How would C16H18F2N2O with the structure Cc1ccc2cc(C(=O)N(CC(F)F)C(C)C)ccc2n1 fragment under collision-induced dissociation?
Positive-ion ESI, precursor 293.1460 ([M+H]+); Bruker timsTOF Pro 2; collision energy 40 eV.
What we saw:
>30% at m/z 251.0995 [C13H13F2N2O+].
5-30% at m/z 143.0736, 211.0872 [C13H11N2O+], 231.0932 [C13H12FN2O+], 293.1471 [C16H19F2N2O+].
<5% at m/z 172.0765 [C11H10NO+], 183.0924, 204.0827.
CCS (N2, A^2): 170.4
